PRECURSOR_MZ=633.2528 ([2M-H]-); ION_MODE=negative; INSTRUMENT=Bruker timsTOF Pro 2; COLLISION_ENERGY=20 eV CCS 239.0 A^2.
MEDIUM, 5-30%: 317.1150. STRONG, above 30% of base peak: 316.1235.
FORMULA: C14H23NO5S
SMILES: CC1(C(=O)O)CCN(C(=O)CCS(=O)(=O)C2CCCC2)C1
